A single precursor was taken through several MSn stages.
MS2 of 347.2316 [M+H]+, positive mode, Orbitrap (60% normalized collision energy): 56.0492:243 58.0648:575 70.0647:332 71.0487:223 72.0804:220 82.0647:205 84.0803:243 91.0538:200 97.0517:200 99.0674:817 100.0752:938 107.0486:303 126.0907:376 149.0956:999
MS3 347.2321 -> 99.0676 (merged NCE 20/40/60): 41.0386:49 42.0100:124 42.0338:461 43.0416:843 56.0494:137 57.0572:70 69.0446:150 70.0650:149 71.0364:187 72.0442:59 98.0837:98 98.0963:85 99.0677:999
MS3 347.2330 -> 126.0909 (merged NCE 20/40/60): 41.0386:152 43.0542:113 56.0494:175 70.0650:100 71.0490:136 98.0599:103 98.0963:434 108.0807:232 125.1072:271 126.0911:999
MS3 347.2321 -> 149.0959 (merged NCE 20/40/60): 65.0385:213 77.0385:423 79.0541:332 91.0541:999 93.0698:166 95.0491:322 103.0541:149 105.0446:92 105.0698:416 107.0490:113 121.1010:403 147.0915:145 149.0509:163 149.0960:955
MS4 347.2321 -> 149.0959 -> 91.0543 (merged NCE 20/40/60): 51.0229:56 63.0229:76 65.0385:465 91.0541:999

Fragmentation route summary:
C20H31N2O3+ -(C15H22NO2)-> C5H9NO+
C20H31N2O3+ -(C13H19NO2)-> C7H12NO+
C20H31N2O3+ -(C10H18N2O2)-> C10H13O+ -(C3H6O)-> C7H7+
Question: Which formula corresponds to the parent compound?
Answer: C20H30N2O3
Question: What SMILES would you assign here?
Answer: CC(C)c1ccc(OCC(=O)N2CCCN(C3CCOC3)CC2)cc1
